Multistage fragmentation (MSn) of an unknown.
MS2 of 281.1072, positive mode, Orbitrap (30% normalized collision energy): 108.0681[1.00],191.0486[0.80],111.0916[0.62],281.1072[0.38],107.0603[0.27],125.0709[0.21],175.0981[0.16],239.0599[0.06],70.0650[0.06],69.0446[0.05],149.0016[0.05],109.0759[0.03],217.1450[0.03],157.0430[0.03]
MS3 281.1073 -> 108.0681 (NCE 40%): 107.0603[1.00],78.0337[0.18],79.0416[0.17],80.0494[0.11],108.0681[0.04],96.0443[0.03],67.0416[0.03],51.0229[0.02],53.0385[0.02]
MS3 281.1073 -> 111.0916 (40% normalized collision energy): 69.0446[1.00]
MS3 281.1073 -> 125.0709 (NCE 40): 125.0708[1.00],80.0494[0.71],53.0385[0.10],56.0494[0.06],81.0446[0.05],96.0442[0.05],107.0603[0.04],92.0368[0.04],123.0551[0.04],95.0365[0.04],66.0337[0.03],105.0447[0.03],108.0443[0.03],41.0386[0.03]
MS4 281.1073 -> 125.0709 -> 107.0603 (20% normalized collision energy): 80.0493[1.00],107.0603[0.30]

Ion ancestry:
C12H17N4O2S+ -(C6H9N2O2S)-> C6H8N2+
C12H17N4O2S+ -(C6H6N2O2S)-> C6H11N2+
Q: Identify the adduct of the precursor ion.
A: [M+H]+
Q: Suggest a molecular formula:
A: C12H16N4O2S
Q: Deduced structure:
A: CC(C)n1cnc(S(=O)(=O)N(C)c2cccnc2)c1
